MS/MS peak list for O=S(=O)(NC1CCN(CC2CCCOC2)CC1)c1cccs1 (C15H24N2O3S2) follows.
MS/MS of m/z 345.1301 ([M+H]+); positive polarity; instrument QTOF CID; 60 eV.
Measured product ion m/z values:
(70.066 37) <C4H8N+>
(79.054 4) <C6H7+>
(81.070 2) <C6H9+>
(82.065 3) <C5H8N+>
(83.073 5) <C5H9N+>
(84.082 3) <C5H10N+>
(96.081 11) <C6H10N+>
(98.097 100) <C6H12N+>
(98.990 4)
(111.092 11) <C6H11N2+>
(146.957 16) <C4H3O2S2+>
